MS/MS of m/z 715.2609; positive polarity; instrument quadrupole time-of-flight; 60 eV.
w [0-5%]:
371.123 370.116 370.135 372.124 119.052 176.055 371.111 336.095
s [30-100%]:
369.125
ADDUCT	[2M+Na]+
PRECURSOR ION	C36H44N4NaO6S2+
FORMULA	C18H22N2O3S
RDBE	9
SMILES	CCc1nc(CC(=O)N2CCc3cc(OC)c(OC)cc3C2)cs1
NAME	1-(6,7-dimethoxy-1,2,3,4-tetrahydroisoquinolin-2-yl)-2-(2-ethyl-1,3-thiazol-4-yl)ethan-1-one
